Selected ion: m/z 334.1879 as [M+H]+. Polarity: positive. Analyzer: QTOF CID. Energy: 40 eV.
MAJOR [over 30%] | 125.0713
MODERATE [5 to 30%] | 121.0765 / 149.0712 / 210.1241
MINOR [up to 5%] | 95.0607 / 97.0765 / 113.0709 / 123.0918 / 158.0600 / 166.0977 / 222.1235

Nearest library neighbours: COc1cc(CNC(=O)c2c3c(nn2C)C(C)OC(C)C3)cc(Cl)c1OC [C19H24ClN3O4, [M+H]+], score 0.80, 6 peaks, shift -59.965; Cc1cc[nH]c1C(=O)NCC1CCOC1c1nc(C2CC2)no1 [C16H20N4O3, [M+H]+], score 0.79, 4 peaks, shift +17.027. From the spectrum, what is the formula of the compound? C16H23N5O3. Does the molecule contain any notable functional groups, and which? amide, methoxy, pyrazole. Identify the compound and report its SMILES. COc1nn(C)cc1CNC(=O)c1c2c(nn1C)C(C)OC(C)C2.
